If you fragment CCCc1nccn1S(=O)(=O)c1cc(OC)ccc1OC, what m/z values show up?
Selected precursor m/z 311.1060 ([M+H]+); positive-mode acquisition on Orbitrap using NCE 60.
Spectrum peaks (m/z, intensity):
51.023 3
53.038 12
65.038 4
66.046 4
77.038 16 C6H5+
79.054 48 C6H7+
81.069 14 C6H9+
92.025 30 C6H4O+
94.041 31 C6H6O+
95.049 100 C6H7O+
105.044 37
107.049 4 C7H7O+
109.064 31 C7H9O+
110.036 3
122.036 3 C7H6O2+
123.044 4 C7H7O2+
125.059 46 C7H9O2+
135.055 20
